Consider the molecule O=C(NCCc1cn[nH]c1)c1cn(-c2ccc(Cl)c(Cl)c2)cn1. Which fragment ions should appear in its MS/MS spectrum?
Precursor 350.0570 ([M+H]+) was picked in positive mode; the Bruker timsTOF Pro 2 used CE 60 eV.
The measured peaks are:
ABUNDANT (over 30%)	171.9721,176.0142,183.9720,204.0089,238.9780 [C10H5Cl2N2O+]
LESS ABUNDANT (5 to 30%)	95.0613 [C5H7N2+],114.0347,144.9612 [C6H3Cl2+],147.9956,149.0029,156.9611,172.9691,175.0063 [C9H4ClN2+],177.0104,210.9829 [C9H5Cl2N2+],256.9885
CCS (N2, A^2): 185.8
